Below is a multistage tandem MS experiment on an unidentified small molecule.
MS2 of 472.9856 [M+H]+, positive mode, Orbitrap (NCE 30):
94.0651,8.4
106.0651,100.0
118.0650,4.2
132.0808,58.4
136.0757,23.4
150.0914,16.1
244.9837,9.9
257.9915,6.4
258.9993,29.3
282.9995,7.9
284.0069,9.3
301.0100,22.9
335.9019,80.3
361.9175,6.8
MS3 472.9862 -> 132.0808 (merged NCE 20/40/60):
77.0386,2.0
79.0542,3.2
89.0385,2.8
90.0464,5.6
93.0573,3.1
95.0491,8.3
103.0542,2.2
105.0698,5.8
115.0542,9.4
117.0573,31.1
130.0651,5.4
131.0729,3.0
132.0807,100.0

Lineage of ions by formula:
C21H19Br2N2O+ -(C12H9Br2NO)-> C9H10N+
formula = C21H18Br2N2O
class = Benzene and substituted derivatives / Biphenyls and derivatives
smiles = OC(CNc1ccccc1)Cn1c2ccc(Br)cc2c2cc(Br)ccc21
name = P7C3
